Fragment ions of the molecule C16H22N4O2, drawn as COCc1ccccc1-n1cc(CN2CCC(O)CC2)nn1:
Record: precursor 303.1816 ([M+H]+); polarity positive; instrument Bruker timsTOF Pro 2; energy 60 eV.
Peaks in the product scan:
91.055(0.700) 114.092(0.316) 115.055(0.970) 118.065(0.321) 130.066(1.000) 143.073(0.472) 144.081(0.561)
Collision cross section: 176.7
